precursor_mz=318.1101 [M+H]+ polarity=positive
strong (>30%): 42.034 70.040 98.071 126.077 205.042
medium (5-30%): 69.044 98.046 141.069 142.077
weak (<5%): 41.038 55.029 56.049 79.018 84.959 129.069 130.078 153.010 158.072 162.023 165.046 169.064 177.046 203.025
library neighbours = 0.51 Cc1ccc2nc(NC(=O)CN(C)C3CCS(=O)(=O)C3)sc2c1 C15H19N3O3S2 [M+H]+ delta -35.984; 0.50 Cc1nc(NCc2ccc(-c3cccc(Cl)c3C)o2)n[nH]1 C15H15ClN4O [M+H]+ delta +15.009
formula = C15H16ClN5O
precursor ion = C15H17ClN5O+
fragments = 205.042 C12H10ClO+, 142.077 C11H10+, 141.069 C11H9+, 126.077 C4H8N5+, 98.046 C2H4N5+
rdbe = 10
smiles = c1ccc(-c2ccc(CNc3nnn(CC)n3)o2)c(C)c1Cl
instrument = Orbitrap ID-X
collision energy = 60% (normalized)
